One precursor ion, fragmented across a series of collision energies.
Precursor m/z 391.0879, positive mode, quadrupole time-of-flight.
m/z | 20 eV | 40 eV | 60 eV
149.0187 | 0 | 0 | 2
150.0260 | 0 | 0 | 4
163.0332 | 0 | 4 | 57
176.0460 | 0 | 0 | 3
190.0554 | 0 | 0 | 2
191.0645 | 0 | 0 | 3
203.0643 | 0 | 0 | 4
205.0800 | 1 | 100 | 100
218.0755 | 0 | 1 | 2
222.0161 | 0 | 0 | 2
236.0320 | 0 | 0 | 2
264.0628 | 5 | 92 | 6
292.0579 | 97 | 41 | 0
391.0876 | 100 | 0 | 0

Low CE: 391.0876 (C15H18F3N4OS2+) most intense. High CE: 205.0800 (C11H13N2S+) most intense.
ADDUCT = [M+H]+
FORMULA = C15H17F3N4OS2
SMILES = CC1CCc2c(sc3nc(SCC(=O)NCC(F)(F)F)nc(N)c23)C1
